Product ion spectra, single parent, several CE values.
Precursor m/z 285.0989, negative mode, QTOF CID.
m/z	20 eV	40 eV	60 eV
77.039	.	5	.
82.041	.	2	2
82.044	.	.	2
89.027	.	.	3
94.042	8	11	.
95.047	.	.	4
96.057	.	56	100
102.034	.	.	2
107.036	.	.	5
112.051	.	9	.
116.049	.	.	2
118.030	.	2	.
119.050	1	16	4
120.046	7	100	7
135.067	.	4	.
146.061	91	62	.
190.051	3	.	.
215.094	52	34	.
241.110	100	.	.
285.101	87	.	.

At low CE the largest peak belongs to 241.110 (C13H13N4O-); by high CE, 96.057 (C4H6N3-) is largest.
Adduct	[M-H]-
Formula	C14H14N4O3
Name	3-{3-methyl-5H,6H,7H,8H-[1,2,4]triazolo[4,3-a]pyrazine-7-carbonyl}benzoic acid
Smiles	Cc1nnc2n1CCN(C(=O)c1cccc(C(=O)O)c1)C2
